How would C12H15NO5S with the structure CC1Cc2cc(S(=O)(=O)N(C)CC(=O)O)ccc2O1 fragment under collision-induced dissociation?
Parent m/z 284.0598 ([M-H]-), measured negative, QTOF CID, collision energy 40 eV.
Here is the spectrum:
Tall (30-100%): 197.028 [C9H9O3S-],133.066 [C9H9O-]
Medium (5-30%): 63.963 [O2S-],226.054 [C10H12NO3S-]
Short (0-5%): 149.061
Ion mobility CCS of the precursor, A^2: 164.0
